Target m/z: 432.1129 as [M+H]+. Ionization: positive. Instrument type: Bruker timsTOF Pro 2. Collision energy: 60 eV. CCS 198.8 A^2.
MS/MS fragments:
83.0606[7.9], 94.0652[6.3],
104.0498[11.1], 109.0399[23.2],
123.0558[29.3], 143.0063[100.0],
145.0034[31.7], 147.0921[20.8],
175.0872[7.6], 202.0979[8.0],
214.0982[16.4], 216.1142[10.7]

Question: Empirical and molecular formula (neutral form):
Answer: C21H19ClFN3O4
Question: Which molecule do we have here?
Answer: [(1,5-dimethyl-3-oxo-2-phenyl-2,3-dihydro-1H-pyrazol-4-yl)carbamoyl]methyl 2-(2-chloro-6-fluorophenyl)acetate
Question: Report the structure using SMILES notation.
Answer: Cc1c(NC(=O)COC(=O)Cc2c(F)cccc2Cl)c(=O)n(-c2ccccc2)n1C
